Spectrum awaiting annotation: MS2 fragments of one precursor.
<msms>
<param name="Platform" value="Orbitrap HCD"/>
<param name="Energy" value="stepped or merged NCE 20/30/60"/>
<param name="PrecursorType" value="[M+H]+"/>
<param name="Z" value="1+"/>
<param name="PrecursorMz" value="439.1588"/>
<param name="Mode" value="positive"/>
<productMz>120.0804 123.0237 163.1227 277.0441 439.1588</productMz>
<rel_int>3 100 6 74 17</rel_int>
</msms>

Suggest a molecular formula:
C23H23FN4O2S
Please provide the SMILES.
O=C(Nc1nc(CCC(=O)N2CCN(c3ccccc3)CC2)cs1)c1ccc(F)cc1
